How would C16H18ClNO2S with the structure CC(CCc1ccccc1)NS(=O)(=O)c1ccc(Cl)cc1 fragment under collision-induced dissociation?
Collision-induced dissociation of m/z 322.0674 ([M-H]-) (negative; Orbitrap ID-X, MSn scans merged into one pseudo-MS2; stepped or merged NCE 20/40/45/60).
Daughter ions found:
61.9705 10
63.9621 12
64.9697 3
77.9655 7
78.9733 8
79.9811 10
111.0007 8
126.0115 26
152.0274 6
174.9623 11
189.9733 100
322.0675 71
